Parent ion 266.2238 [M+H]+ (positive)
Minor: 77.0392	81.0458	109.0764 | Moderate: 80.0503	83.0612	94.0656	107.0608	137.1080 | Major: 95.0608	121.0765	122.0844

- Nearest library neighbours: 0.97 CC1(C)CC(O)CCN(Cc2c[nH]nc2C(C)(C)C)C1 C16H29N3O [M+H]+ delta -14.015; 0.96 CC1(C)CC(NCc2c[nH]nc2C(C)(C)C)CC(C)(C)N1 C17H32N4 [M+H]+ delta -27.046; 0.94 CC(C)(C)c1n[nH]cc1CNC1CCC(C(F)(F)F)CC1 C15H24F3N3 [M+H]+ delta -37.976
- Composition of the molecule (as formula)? C15H27N3O
- Proposed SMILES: CC(C)(C)c1n[nH]cc1CNC1CCC(CO)CC1
- Instrument: Bruker timsTOF Pro 2
- Energy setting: 60 eV
